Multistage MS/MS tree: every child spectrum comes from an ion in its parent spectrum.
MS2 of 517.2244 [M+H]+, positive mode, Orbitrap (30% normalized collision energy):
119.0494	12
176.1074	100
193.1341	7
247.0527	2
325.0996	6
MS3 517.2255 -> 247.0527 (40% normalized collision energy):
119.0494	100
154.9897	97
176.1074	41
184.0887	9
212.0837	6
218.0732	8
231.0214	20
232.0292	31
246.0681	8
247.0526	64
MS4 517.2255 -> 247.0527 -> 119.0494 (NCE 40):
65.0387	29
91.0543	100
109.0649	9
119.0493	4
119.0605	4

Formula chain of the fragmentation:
C31H34ClN2O3+ -(C17H22N2O)-> C14H12ClO2+ -(C6H5ClO)-> C8H7O+
Chemical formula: C31H33ClN2O3
What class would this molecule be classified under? Phenylpropanoids and polyketides > Homoisoflavonoids > Homoisoflavones
Can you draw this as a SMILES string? Cc1ccc(C(=O)N(CCCN)C(c2oc3cc(Cl)ccc3c(=O)c2Cc2ccccc2)C(C)C)cc1
